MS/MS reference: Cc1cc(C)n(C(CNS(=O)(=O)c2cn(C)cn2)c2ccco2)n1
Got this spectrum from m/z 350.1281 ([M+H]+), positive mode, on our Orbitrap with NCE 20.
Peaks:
major (>30%): 109.0522 [C6H7NO+], 254.0597 [C10H12N3O3S+]. moderate (5-30%): 131.0274, 97.0760 [C5H9N2+], 129.0117 [C4H5N2OS+], 190.0977 [C10H12N3O+], 108.0444 [C6H6NO+]. minor (<5%): 147.0224 [C4H7N2O2S+].
